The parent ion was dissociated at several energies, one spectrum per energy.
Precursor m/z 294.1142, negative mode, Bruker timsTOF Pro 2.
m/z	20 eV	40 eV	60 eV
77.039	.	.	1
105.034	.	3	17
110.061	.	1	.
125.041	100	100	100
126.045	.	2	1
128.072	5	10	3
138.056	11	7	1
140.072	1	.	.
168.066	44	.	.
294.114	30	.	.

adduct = [M-H]-
fragments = 168.066 C8H10NO3-; 138.056 C7H8NO2-; 125.041 C7H6FO-; 105.034 C7H5O-
formula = C15H18FNO4
smiles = C1CCCC1(NC(=O)COc1cc(C)ccc1F)C(=O)O
name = 1-[2-(2-fluoro-5-methylphenoxy)acetamido]cyclopentane-1-carboxylic acid
